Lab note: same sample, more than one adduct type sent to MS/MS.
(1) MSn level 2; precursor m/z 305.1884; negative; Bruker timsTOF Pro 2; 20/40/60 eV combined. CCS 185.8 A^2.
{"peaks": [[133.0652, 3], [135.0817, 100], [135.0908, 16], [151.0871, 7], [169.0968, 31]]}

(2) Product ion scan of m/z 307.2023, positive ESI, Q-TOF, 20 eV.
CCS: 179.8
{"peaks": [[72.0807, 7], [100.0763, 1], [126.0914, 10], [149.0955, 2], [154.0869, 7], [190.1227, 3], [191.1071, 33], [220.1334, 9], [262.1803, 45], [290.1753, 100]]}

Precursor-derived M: 306.1957 from 305.1884 as [M-H]-, 306.1950 from 307.2023 as [M+H]+.
Formula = C17H26N2O3
Fragments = from the [M+H]+ precursor, 290.1753 C17H24NO3+; 262.1803 C16H24NO2+; 220.1334 C13H18NO2+; 191.1071 C12H15O2+; 126.0914 C7H12NO+
Smiles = Cc1cc(C)c(C)c(OCCC(=O)NCC(C)(C)C(N)=O)c1
Name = 2,2-dimethyl-3-[3-(2,3,5-trimethylphenoxy)propanamido]propanamide
